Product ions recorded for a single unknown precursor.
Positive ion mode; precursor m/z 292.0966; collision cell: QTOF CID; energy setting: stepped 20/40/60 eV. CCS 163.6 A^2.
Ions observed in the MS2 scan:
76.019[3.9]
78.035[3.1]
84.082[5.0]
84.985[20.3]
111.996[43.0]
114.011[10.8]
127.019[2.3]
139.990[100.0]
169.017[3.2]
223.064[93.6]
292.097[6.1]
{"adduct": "[M+H]+", "precursor_ion": "C13H15ClN5O+", "fragments": "223.064 C11H12ClN2O+, 139.990 C6H3ClNO+, 114.011 C5H5ClN+, 111.996 C5H3ClN+, 84.082 C5H10N+", "diagnostic_ions": "84.082 = tetrahydropyridinium (piperidine type)", "formula": "C13H14ClN5O", "rdbe": "9", "name": "3-chloro-4-[3-(1H-1,2,3-triazol-1-yl)piperidine-1-carbonyl]pyridine", "smiles": "O=C(c1ccncc1Cl)N1CCCC(n2ccnn2)C1"}
